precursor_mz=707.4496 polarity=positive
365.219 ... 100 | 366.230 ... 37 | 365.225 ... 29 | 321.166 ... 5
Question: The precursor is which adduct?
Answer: [2M+Na]+
Question: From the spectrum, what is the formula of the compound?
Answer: C21H30N2O2
Question: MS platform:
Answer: Bruker timsTOF Pro 2
Question: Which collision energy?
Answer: 20 eV
Question: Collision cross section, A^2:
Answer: 269.8
